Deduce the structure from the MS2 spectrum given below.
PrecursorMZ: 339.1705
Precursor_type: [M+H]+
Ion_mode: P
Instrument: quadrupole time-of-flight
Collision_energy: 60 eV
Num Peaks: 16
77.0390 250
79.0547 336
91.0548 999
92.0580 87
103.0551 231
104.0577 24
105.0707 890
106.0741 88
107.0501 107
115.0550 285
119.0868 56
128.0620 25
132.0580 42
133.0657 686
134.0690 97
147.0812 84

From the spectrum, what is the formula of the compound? C20H22N2O3. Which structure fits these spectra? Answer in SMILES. c1cccc2c1C(C(C)NC(=O)NC1c3ccccc3CC1O)CO2.
